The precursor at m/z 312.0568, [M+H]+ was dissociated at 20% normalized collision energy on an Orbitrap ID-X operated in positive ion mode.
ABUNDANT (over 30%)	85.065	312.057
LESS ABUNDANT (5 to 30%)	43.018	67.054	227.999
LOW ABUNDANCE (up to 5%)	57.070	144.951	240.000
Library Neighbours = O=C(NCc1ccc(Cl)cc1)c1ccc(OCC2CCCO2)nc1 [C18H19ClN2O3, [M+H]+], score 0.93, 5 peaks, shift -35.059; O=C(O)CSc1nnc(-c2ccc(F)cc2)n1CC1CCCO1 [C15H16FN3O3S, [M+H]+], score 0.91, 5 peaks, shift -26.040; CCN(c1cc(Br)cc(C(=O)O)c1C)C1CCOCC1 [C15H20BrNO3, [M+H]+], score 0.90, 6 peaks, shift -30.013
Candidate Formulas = C13H14ClN3O2S (0.0 ppm), C12H14N3O3PS (+0.6 ppm), C6H17Cl2FN5O2P (+4.6 ppm); 38 CHNOPSFCl formulas within 5 ppm
Formula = C13H14ClN3O2S
Fragments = 227.999 C8H7ClN3OS+; 85.065 C5H9O+; 67.054 C5H7+; 57.070 C4H9+; 43.018 C2H3O+
Rdbe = 8
Groups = amide, thiophene, pyrazole, aryl chloride
Smiles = O=C(Nc1cnn(CC2CCCO2)c1)c1ccc(Cl)s1
